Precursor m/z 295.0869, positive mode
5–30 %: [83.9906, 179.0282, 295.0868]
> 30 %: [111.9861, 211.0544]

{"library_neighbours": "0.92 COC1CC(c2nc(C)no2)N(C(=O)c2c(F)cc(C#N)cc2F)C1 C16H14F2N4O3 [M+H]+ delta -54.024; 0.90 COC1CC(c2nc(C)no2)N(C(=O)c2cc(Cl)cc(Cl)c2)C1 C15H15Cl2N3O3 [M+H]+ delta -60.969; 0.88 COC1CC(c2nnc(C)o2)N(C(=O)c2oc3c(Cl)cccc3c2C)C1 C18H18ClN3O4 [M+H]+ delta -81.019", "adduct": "[M+H]+", "formula": "C12H14N4O3S", "fragments": "211.0544 C9H11N2O2S+; 179.0282 C8H7N2OS+; 111.9861 C4H2NOS+; 83.9906 C3H2NS+", "groups": "amide; methoxy; pyrrolidine; thiazole", "smiles": "COC1CC(c2nc(C)no2)N(C(=O)c2cscn2)C1", "instrument": "Bruker timsTOF Pro 2", "collision_energy": "stepped 20/40/60 eV", "ccs": "161.9"}
